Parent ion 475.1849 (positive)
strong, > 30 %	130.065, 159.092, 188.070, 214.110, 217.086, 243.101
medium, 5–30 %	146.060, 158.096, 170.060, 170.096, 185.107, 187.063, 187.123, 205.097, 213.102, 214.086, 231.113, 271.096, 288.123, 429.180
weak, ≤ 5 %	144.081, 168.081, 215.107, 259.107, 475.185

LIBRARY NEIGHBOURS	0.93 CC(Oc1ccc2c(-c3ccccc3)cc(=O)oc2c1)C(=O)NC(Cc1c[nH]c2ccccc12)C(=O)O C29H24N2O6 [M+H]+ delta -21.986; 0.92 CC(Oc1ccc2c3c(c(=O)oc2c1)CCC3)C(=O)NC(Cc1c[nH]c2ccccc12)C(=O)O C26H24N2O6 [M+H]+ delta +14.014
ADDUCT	[M+H]+
FORMULA	C27H26N2O6
FRAGMENTS	243.101 C15H15O3+, 188.070 C11H10NO2+, 130.065 C9H8N+
DIAGNOSTIC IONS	159.092 = tryptophan immonium; 130.065 = indolylmethyl (quinolinium)
SMILES	Cc1cc(OC(C)C(=O)NC(Cc2c[nH]c3ccccc23)C(=O)O)c2c3c(c(=O)oc2c1)CCC3
NAME	EiM07-17202
INSTRUMENT	Orbitrap ID-X
COLLISION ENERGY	30% (normalized)
